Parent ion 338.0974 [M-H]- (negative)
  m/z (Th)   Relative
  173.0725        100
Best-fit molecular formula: C18H17N3O2S. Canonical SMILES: COc1cccc(-c2nsc(NC(=O)c3cc(C)ccc3C)n2)c1. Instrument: Bruker timsTOF Pro 2. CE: 40 eV. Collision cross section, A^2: 188.1.
